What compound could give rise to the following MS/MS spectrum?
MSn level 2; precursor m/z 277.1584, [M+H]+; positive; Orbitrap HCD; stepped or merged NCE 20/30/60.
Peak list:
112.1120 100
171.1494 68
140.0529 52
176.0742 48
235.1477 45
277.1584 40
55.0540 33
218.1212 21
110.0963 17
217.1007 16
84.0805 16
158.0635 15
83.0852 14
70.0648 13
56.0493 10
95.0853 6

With [M+H]+ as the ion type, we get M = 277.1584 - 1.0073 = 276.1511.
8 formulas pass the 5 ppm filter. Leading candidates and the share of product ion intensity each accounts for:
C10H18F2N6O +0.4 ppm, 86%
C12H24N2O3S +1.3 ppm, 100%
C13H17FN6 +4.5 ppm, 72%
C12H24N2O3S explains m/z 140.0529 as C7H10NS+, a fragment for which C10H18F2N6O has no subformula.
Most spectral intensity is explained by C12H24N2O3S; it sits at +1.3 ppm with RDBE 2.
Fragments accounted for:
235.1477 C10H23N2O2S+, loss of ketene (C2H2O)
218.1212 C10H20NO2S+, loss of C2H5NO
217.1007 C9H17N2O2S+, loss of C3H8O
176.0742 C7H14NO2S+, loss of C5H11NO
171.1494 C9H19N2O+, loss of C3H6O2S
140.0529 C7H10NS+, loss of C5H15NO3
112.1120 C7H14N+, loss of C5H11NO3S
110.0963 C7H12N+, loss of C5H13NO3S
55.0540 C4H7+, loss of C8H18N2O3S
Rough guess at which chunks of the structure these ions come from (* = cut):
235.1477 *NC1CCN(S(=O)(=O)C(C)C)CC1CC
218.1212 *C1CCN(S(=O)(=O)C(C)C)CC1CC
171.1494 *N1CCC(NC(C)=O)C(CC)C1
112.1120 *C1CCN(*)CC1CC
Hence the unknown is CCC1CN(S(=O)(=O)C(C)C)CCC1NC(C)=O, corresponding to C12H24N2O3S.
